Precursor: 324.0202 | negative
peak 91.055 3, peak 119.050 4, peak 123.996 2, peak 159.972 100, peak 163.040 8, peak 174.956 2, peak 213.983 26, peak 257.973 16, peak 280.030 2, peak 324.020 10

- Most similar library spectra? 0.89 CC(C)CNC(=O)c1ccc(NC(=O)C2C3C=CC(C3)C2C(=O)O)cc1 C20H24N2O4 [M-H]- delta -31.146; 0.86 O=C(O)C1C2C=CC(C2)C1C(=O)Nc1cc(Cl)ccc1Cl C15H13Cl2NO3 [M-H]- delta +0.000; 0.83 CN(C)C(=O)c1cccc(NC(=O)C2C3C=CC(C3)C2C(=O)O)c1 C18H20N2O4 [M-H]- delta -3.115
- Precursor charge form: [M-H]-
- What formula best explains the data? C15H13Cl2NO3
- Rings/DBs: 9
- Functional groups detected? carboxylic acid, amide, benzene ring, aryl chloride
- Predicted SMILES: O=C(O)C1C2C=CC(C2)C1C(=O)Nc1ccc(Cl)c(Cl)c1
- Instrument: Orbitrap ID-X
- CE: merged NCE 20/30/60
